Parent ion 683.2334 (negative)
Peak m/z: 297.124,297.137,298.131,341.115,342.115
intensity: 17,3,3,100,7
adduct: [2M-H]-
formula: C18H18N2O5
fragments: 341.115 C18H17N2O5-; 297.124 C17H17N2O3-
smiles: N(C(=O)c1noc2c1CCCC2)C(C(=O)O)c1ccc2c(c1)CCO2
instrument: Bruker timsTOF Pro 2
collision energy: 20 eV
ccs: 245.0
